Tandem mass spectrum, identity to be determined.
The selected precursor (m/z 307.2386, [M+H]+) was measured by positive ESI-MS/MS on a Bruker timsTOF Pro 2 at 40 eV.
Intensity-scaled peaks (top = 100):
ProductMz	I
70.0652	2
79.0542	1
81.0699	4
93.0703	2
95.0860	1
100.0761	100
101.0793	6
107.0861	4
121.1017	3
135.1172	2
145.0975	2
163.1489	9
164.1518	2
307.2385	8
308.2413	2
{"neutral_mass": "306.2307", "precursor_ion": "C18H31N2O2+", "fragments": "163.1489 C12H19+; 100.0761 C5H10NO+; 81.0699 C6H9+", "diagnostic_ions": "100.0761 = methylene-morpholinium", "formula": "C18H30N2O2", "groups": "amide, tertiary amine, morpholine", "smiles": "CC(NC(=O)CN1CCOCC1)C12CC3CC(CC(C3)C1)C2"}
